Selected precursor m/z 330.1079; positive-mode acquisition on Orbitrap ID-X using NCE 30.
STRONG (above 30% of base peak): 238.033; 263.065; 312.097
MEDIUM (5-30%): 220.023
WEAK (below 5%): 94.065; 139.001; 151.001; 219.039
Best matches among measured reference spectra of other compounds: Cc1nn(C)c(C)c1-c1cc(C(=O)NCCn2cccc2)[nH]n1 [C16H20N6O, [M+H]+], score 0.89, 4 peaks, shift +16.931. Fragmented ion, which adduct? [M+H]+. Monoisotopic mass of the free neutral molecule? 329.0998. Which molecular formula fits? C17H16FN3OS. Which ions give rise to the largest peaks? 312.097 C17H15FN3S+, 263.065 C13H12FN2OS+, 220.023 C11H7FNOS+. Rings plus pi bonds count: 11. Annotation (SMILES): Cc1nc(C(=O)NCCn2cccc2)c(-c2ccc(F)cc2)s1. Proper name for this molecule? 5-(4-fluorophenyl)-2-methyl-N-[2-(1H-pyrrol-1-yl)ethyl]-1,3-thiazole-4-carboxamide.
